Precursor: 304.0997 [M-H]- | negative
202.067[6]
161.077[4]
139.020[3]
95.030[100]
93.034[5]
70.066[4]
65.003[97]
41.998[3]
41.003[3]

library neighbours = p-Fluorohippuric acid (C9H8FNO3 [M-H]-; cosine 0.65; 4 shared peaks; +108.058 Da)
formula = C16H16FNO4
precursor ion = C16H15FNO4-
smiles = CCN(C(=O)c1cc(C(=O)O)co1)C(C)c1ccc(F)cc1
instrument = Orbitrap ID-X
collision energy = NCE 60
